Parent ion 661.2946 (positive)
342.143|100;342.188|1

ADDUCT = [2M+Na]+
FORMULA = C16H21N3O4
INSTRUMENT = Bruker timsTOF Pro 2
COLLISION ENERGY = 40 eV
CCS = 231.5
